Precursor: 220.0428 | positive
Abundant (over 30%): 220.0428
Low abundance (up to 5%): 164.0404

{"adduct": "[M+H]+", "formula": "C11H9NO2S", "rdbe": "8", "instrument": "Orbitrap ID-X", "collision_energy": "NCE 20"}
